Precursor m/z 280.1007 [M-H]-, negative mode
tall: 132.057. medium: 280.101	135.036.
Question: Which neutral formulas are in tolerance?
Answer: C15H12FN5 (+1.1 ppm), C14H17ClFN3 (-5.4 ppm), C14H16FNO4 (+5.8 ppm), C12H18F3NOS (+6.6 ppm); 22 CHNOPSFCl formulas within 10 ppm
Question: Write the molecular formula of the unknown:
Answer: C15H12FN5
Question: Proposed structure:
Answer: N#Cc1c(F)cccc1NCCc1nnc2ccccn12
Question: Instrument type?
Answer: Bruker timsTOF Pro 2
Question: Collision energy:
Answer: 20 eV
Question: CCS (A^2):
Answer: 160.8
